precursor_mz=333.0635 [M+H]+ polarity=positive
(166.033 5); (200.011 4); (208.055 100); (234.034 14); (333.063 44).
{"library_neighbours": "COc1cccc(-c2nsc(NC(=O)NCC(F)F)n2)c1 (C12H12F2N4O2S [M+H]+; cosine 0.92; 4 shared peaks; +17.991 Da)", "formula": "C12H11F3N4O2S", "fragments": "234.034 C10H8N3O2S+", "rdbe": "8", "smiles": "COc1cccc(-c2nsc(NC(=O)NCC(F)(F)F)n2)c1", "instrument": "Bruker timsTOF Pro 2", "collision_energy": "20 eV", "ccs": "174.2"}
